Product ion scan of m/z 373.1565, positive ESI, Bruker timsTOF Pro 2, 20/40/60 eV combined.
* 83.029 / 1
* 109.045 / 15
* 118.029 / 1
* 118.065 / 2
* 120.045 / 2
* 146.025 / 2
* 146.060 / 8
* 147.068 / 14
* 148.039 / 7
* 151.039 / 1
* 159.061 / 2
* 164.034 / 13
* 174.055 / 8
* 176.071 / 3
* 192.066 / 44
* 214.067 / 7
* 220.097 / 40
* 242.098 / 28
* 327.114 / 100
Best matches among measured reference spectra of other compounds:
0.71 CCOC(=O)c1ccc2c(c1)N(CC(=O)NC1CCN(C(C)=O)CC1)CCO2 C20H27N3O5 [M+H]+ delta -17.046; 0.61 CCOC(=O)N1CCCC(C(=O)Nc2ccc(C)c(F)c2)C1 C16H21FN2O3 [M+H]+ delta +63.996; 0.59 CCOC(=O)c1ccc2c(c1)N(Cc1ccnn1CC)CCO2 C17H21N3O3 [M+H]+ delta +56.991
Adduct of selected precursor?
[M+H]+
Formula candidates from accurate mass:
C20H21FN2O4 (+1.8 ppm), C12H25FN4O6S (+3.6 ppm), C15H30ClO6P (+6.4 ppm), C19H29ClO3S (-9.1 ppm), C17H31Cl2FOS (+9.5 ppm); 96 CHNOPSFCl formulas within 10 ppm
What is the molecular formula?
C20H21FN2O4
Number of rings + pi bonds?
11
Any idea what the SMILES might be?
CCOC(=O)c1ccc2c(c1)N(CC(=O)NCc1ccc(F)cc1)CCO2
